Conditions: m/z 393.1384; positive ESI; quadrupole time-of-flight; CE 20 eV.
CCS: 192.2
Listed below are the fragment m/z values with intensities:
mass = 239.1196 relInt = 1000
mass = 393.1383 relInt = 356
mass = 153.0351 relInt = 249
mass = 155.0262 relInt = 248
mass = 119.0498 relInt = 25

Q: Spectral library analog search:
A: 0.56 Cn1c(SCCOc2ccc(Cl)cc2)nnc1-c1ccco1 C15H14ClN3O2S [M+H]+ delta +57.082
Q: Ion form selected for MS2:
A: [M+H]+
Q: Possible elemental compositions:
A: C20H22ClFN2O3 (+2.1 ppm), C17H28O6S2 (-4.1 ppm), C17H26ClFN2O3S (-6.5 ppm), C15H20ClF3N6O (-7.1 ppm), C15H18FN8O2P (+9.4 ppm); 151 CHNOPSFCl formulas within 10 ppm
Q: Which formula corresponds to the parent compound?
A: C20H22ClFN2O3
Q: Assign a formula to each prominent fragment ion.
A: 155.0262 C8H8ClO+, 153.0351 C8H6FO2+
Q: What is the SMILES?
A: COc1ccc(F)cc1C(=O)N1CCN(C(CO)c2ccc(Cl)cc2)CC1
Q: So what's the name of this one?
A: 2-(4-chlorophenyl)-2-[4-(5-fluoro-2-methoxybenzoyl)piperazin-1-yl]ethan-1-ol
